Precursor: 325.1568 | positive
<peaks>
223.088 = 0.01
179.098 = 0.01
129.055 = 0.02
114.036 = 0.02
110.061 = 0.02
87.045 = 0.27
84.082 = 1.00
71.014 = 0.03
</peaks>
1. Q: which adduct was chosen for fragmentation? [M+H]+
2. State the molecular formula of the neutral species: C16H21FN2O4
3. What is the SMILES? O=C(CC1OCCCO1)N1CCCC(Oc2ncccc2F)C1
4. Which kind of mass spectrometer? Bruker timsTOF Pro 2
5. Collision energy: 40 eV
6. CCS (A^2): 170.3
